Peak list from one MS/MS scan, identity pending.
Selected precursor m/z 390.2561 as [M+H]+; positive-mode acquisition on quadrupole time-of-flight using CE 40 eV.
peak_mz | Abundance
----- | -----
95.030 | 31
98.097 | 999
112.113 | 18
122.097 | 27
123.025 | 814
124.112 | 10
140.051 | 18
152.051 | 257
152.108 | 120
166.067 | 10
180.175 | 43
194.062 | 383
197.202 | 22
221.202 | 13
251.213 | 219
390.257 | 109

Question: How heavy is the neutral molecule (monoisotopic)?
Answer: 389.2479
Question: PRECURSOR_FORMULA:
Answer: C22H33FN3O2+
Question: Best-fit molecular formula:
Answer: C22H32FN3O2
Question: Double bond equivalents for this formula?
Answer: 8
Question: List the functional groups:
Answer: amide, tertiary amine, benzene ring, piperidine, aryl fluoride
Question: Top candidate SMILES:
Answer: O=C(NCCC(=O)N1CCC(CN2CCCCCC2)CC1)c1ccc(F)cc1
Question: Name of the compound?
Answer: N-(3-{4-[(azepan-1-yl)methyl]piperidin-1-yl}-3-oxopropyl)-4-fluorobenzamide
